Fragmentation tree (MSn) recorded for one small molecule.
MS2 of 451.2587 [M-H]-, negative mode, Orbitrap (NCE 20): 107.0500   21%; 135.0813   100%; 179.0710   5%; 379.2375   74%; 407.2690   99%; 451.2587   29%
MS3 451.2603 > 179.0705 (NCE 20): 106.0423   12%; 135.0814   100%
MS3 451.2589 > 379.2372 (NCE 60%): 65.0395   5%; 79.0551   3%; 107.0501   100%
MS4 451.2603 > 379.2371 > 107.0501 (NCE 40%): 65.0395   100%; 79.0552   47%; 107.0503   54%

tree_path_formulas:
C27H35N2O4- -(C17H24N2O)-> C10H11O3-
C27H35N2O4- -(C3H4O2)-> C24H31N2O2- -(C17H24N2O)-> C7H7O-
{"formula": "C27H36N2O4", "class": "Organoheterocyclic compounds > Piperidines > Phenylpiperidines", "smiles": "C(C(C)C)C(NC(=O)Cc1ccc(C(=O)O)c(OCC)c1)c1ccccc1N1CCCCC1", "name": "Repaglinide", "reported_from": "Salvia regla"}
